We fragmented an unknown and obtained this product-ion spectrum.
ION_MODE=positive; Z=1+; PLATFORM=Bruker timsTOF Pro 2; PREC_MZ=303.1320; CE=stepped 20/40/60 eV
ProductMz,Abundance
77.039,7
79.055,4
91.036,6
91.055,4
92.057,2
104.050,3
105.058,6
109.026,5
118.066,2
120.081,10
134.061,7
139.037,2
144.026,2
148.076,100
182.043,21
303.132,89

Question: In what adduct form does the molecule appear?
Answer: [M+H]+
Question: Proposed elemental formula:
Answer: C14H17F3N2O2
Question: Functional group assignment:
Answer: amide; alcohol; aniline nitrogen; benzene ring; pyrrolidine; trifluoromethyl
Question: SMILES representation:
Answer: CN(C)c1ccc(C(=O)N2CCC(O)(C(F)(F)F)C2)cc1
